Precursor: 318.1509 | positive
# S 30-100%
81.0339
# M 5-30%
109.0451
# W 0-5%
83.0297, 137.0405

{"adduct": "[M+H]+", "candidate_formulas": "C18H20FNO3 (+2.8 ppm), C13H23N3O4S (+8.5 ppm), C11H25F2N3OS2 (+9.2 ppm); 37 CHNOPSFCl formulas within 10 ppm", "formula": "C18H20FNO3", "rdbe": "9", "smiles": "Cc1ccc(C(=O)N(Cc2ccco2)CC2CCCO2)cc1F", "name": "3-fluoro-N-[(furan-2-yl)methyl]-4-methyl-N-[(oxolan-2-yl)methyl]benzamide", "instrument": "Bruker timsTOF Pro 2", "collision_energy": "60 eV", "ccs": "171.9"}
